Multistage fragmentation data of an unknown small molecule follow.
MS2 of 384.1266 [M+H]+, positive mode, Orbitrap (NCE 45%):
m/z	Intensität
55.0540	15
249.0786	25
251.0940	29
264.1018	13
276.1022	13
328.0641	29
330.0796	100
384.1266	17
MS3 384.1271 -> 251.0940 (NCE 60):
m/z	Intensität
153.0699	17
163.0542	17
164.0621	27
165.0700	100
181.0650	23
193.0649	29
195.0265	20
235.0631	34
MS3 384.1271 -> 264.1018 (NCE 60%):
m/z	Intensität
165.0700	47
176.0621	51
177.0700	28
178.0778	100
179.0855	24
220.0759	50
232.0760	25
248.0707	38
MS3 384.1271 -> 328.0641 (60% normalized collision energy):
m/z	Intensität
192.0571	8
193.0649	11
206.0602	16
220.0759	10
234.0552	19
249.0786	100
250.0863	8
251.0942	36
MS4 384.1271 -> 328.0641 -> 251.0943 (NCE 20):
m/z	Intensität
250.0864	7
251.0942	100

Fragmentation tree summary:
C21H22NO4S+ -(C5H9O2S)-> C16H13NO2+
C21H22NO4S+ -(C4H8O2S)-> C17H14NO2+
C21H22NO4S+ -(C4H8)-> C17H14NO4S+ -(CHO2S)-> C16H13NO2+
- What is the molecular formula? C21H21NO4S
- Resolved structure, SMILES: Cn1cc(-c2cc(S(C)(=O)=O)ccc2OCC2CC2)c2ccccc2c1=O
- Exam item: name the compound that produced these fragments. Trotabresib
